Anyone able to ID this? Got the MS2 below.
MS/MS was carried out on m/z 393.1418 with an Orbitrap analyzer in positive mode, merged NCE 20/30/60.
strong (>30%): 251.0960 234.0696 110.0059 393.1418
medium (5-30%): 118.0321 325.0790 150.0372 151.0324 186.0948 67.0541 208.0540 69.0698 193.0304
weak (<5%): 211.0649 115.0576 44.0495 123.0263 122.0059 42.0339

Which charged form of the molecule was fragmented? [M+H]+. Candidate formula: C18H24N4O2S2. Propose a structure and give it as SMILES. n1c(-c2cccs2)n(C2CC2)c(=O)n1CCNC(=O)CSC1CCCC1.
